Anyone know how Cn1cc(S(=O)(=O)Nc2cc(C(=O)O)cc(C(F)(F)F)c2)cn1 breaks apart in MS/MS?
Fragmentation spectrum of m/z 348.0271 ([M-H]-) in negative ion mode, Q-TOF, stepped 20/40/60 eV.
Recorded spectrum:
348.0282[100] C12H9F3N3O4S-
160.0380[29] C7H5F3N-
145.0080[11] C4H5N2O2S-
277.0275[11]
159.0304[7]
81.0463[7] C4H5N2-
175.0254[6]
142.9919[5] C4H3N2O2S-
304.0397[5] C11H9F3N3O2S-
130.9916[4] C3H3N2O2S-
158.0218[3] C7H3F3N-
224.0003[3] C7H5F3NO2S-
